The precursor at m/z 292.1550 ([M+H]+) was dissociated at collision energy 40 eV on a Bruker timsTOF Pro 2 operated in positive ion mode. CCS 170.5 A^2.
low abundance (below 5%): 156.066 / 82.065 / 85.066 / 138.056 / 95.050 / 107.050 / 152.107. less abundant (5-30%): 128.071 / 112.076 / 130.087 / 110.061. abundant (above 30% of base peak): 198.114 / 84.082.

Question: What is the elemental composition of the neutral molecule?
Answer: C16H21NO4
Question: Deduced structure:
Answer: CC1(C(=O)O)CCN(C(=O)CCCOc2ccccc2)C1
